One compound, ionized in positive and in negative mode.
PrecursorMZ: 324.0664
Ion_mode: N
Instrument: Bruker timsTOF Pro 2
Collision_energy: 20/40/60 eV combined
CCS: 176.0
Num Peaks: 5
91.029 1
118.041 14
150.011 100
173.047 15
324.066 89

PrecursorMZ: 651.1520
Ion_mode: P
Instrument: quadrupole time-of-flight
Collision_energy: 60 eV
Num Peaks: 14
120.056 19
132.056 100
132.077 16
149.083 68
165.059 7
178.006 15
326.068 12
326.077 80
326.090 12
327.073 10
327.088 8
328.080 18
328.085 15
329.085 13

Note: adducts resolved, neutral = 325.0737 from 324.0664 as [M-H]-, 325.0724 from 651.1520 as [2M+H]+.
Which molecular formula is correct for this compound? C16H12ClN5O
Key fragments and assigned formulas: from the [2M+H]+ precursor, 178.006 C9H5ClNO+, 149.083 C7H9N4+, 132.056 C7H6N3+, 120.056 C6H6N3+
Propose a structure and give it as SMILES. O=C(NCc1nnc2ccccn12)c1[nH]c2ccccc2c1Cl
